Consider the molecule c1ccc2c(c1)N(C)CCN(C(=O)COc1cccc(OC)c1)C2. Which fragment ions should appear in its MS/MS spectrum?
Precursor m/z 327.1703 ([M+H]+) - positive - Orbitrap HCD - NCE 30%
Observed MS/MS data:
**big peaks (>30%)** 146.0963 [C10H12N+],208.0968 [C11H14NO3+]
**mid-size peaks (5-30%)** 85.0521 [C4H7NO+],131.0729 [C9H9N+],132.0808 [C9H10N+],137.0597 [C8H9O2+],158.0964 [C11H12N+],161.1073 [C10H13N2+],327.1702 [C19H23N2O3+]
**small peaks (<5%)** 162.0913 [C10H12NO+],162.1151 [C10H14N2+],203.1180 [C12H15N2O+],220.0970 [C12H14NO3+]
